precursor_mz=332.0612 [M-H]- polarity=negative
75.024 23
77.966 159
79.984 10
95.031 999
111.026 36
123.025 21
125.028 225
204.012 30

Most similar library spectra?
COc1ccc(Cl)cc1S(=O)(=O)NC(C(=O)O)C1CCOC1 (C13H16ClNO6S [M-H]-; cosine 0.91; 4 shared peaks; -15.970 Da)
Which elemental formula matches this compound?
C13H16FNO6S
The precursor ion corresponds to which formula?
C13H15FNO6S-
Please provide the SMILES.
COc1ccc(F)cc1S(=O)(=O)NC(C(=O)O)C1CCOC1
Instrument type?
Bruker timsTOF Pro 2
Which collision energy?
60 eV
CCS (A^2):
168.0
